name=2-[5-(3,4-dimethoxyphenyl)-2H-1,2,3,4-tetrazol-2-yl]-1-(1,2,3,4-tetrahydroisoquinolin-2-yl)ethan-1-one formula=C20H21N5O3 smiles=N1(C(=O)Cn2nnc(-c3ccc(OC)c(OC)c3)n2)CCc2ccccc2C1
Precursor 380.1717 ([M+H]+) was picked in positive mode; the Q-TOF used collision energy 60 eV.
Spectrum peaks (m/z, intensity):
105.070: I = 46 "C8H9+" | 115.055: I = 34 "C9H7+" | 117.058: I = 43 "C8H7N+" | 117.070: I = 27 "C9H9+" | 119.086: I = 15 "C9H11+" | 130.066: I = 76 "C9H8N+" | 132.081: I = 100 "C9H10N+" | 146.097: I = 54 "C10H12N+"
Ion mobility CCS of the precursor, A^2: 201.6
